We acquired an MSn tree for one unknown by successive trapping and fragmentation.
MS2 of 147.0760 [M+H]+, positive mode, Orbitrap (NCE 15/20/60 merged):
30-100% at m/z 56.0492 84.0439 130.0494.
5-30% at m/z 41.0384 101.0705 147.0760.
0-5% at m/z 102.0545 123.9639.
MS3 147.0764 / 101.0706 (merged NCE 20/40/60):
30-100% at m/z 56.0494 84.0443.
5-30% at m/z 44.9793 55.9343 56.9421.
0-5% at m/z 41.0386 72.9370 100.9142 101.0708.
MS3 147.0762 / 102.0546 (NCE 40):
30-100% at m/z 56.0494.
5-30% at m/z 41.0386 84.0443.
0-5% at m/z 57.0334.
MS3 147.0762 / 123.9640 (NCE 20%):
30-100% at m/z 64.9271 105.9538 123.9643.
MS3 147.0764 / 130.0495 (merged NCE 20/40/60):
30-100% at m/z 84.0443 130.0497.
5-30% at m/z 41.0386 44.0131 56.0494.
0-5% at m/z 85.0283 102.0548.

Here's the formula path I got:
C5H11N2O3+, minus CH2O2 gives C4H9N2O+
C5H11N2O3+, minus CH3NO gives C4H8NO2+
C5H11N2O3+, minus H3N gives C5H8NO3+
{"formula": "C5H10N2O3", "class": "Carboxylic acids and derivatives / Amino acids, peptides, and analogues", "smiles": "O=C(O)C(N)CCC(N)=O", "name": "glutamine", "reported_from": "Caenorhabditis elegans, Homo sapiens, Solanum lycopersicum, Rheum rhabarbarum and 7 more"}
